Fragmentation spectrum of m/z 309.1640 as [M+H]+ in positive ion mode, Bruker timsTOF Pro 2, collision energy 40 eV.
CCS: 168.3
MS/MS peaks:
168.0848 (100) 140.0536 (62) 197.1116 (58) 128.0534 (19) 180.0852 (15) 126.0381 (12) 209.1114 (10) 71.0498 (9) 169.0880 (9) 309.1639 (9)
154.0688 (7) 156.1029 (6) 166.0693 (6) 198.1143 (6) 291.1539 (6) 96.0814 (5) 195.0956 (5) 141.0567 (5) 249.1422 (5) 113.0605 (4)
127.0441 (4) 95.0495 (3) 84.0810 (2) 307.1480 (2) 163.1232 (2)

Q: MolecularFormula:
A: C16H24N2O2S
Q: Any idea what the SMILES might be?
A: c1(C2CCCN(CC3(CC(=O)O)CC3)C2)nc(C)c(C)s1
